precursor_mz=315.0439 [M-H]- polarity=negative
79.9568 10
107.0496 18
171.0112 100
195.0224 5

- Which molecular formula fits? C15H12N2O4S
- Annotated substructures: sulfonamide, benzene ring
- Any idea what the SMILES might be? Cc1ccc(S(=O)(=O)Nc2nc3ccccc3c(=O)o2)cc1
- Which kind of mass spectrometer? Orbitrap ID-X
- Energy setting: NCE 60%
